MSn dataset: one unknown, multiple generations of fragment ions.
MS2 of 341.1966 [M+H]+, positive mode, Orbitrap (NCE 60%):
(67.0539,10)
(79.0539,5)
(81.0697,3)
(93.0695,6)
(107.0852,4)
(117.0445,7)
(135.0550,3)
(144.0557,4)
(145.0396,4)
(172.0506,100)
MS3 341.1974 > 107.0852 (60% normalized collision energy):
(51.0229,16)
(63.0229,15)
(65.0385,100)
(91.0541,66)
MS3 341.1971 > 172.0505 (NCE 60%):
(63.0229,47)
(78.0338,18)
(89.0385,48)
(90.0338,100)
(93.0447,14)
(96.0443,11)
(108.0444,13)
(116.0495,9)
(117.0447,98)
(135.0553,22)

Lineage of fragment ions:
C19H25N4O2+ -(C11H14N4O2)-> C8H11+
C19H25N4O2+ -(C10H19NO)-> C9H6N3O+
Q: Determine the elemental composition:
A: C19H24N4O2
Q: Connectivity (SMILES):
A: O=C(NC1CCOC2(CCCCC2)C1)c1cccnc1-n1cccn1
